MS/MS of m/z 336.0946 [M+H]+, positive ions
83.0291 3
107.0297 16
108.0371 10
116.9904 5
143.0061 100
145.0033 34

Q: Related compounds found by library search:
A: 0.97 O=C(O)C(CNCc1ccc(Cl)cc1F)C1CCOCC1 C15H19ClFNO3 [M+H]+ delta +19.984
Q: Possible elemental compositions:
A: C13H19ClFN3O2S (+0.8 ppm), C22H10FN3 (+4.3 ppm), C11H10FN9O3 (-5.2 ppm); 79 CHNOPSFCl formulas within 10 ppm
Q: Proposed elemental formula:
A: C13H19ClFN3O2S
Q: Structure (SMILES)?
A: NS(=O)(=O)NCC1CCCN(Cc2ccc(F)cc2Cl)C1
Q: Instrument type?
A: Bruker timsTOF Pro 2
Q: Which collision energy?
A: 60 eV
Q: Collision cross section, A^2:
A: 169.9
